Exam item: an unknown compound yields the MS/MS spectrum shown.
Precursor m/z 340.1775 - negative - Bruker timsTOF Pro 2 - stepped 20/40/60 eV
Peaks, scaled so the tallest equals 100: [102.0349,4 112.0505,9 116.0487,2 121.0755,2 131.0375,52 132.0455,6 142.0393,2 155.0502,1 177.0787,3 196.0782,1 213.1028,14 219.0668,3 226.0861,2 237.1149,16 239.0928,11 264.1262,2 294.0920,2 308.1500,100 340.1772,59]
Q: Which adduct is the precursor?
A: [M-H]-
Q: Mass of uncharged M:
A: 341.1852
Q: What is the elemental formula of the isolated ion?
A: C18H22N5O2-
Q: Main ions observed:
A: 308.1500 C17H18N5O-, 239.0928 C13H11N4O-, 213.1028 C13H13N2O-, 132.0455 C8H6NO-, 112.0505 C4H6N3O-, 102.0349 C7H4N-
Q: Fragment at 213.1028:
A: C13H13N2O-
Q: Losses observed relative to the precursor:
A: CH4O (methanol) to 308.1500
Q: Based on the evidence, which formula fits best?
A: C18H23N5O2
Q: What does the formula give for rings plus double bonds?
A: 10
Q: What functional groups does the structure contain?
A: methoxy; tertiary amine; nitrile; benzene ring; piperidine
Q: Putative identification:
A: 4-methoxy-3-({2-[3-(methoxymethyl)-1H-1,2,4-triazol-5-yl]piperidin-1-yl}methyl)benzonitrile
Q: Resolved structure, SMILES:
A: COCc1n[nH]c(C2CCCCN2Cc2cc(C#N)ccc2OC)n1
